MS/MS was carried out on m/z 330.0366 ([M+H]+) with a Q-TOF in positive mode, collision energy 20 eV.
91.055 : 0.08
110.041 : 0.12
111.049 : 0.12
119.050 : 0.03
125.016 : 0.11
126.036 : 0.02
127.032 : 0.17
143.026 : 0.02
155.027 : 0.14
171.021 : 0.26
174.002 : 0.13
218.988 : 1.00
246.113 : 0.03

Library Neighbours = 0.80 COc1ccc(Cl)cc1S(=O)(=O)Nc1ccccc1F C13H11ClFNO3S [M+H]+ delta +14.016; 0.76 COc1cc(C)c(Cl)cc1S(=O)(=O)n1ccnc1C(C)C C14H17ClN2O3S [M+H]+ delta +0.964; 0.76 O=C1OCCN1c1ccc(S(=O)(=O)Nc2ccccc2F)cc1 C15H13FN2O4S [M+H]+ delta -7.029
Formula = C14H13ClFNO3S
Fragments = 218.988 C8H8ClO3S+; 174.002 C6H5FNO2S+; 110.041 C6H5FN+
Smiles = COc1cc(C)c(Cl)cc1S(=O)(=O)Nc1ccccc1F
Name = 5-chloro-N-(2-fluorophenyl)-2-methoxy-4-methylbenzene-1-sulfonamide
